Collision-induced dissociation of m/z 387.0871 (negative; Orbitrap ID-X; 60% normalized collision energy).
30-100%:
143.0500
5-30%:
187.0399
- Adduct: [M-H]-
- Mass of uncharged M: 388.0947
- State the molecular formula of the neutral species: C23H16O6
- What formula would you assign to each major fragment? 187.0399 C11H7O3-, 143.0500 C10H7O-
- Rings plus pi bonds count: 16
- What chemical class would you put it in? Naphthalenes / Naphthalenecarboxylic acids and derivatives
- Groups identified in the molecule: carboxylic acid, phenol, benzene ring
- Identify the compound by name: Pamoic acid
- Proposed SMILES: O=C(O)c1cc2ccccc2c(Cc2c(O)c(C(=O)O)cc3ccccc23)c1O
